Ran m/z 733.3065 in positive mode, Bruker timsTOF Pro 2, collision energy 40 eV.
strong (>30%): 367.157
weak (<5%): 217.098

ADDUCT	[2M+H]+
FORMULA	C20H19FN4O2
